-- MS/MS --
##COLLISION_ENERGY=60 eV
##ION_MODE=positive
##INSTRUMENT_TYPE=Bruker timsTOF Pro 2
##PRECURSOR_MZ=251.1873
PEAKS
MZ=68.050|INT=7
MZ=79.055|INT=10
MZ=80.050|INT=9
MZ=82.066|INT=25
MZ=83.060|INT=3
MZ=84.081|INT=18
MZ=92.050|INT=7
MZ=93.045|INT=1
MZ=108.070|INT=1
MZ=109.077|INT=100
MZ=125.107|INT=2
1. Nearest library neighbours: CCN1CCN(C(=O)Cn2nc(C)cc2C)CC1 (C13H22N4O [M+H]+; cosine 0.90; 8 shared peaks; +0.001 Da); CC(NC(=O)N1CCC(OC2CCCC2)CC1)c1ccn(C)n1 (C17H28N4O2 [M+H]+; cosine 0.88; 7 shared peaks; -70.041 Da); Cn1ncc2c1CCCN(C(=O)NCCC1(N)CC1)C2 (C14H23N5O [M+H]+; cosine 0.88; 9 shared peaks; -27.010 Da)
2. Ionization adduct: [M+H]+
3. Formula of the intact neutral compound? C13H22N4O
4. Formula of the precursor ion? C13H23N4O+
5. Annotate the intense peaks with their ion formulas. 109.077 C6H9N2+, 92.050 C6H6N+, 84.081 C5H10N+, 83.060 C4H7N2+, 82.066 C5H8N+, 80.050 C5H6N+, 79.055 C6H7+, 68.050 C4H6N+
6. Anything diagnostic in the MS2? 84.081 = tetrahydropyridinium (piperidine type)
7. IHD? 5
8. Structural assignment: CNC1CCCN(C(=O)Cn2nc(C)cc2C)C1
